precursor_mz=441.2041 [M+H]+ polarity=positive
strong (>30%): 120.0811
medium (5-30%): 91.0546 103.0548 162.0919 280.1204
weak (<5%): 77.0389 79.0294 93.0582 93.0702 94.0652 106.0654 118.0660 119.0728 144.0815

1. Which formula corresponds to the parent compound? C25H24N6O2
2. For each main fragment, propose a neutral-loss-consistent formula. 280.1204 C15H14N5O+, 162.0919 C10H12NO+, 144.0815 C10H10N+, 120.0811 C8H10N+, 103.0548 C8H7+, 91.0546 C7H7+, 79.0294 C4H3N2+
3. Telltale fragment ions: 91.0546 = benzyl/tropylium, 77.0389 = phenyl
4. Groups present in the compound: amide; benzene ring; imidazole
5. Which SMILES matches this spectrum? CC(=O)Nc1cccc(C(C)N(Cc2ccccc2)C(=O)c2ccc(-n3ccnc3)nn2)c1
6. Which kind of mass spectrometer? Bruker timsTOF Pro 2
7. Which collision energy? 60 eV
8. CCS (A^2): 206.1
